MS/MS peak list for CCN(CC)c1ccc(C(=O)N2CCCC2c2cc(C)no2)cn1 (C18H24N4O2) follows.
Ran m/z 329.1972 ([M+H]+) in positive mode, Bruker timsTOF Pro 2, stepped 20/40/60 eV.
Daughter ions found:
High, 30-100% | 329.1978 177.1026 149.0711
Mid, 5-30% | 150.1156 93.0451
Low, 0-5% | 134.0843 121.0765 121.0401 94.0655 78.0345 72.0814
Collision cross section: 179.4
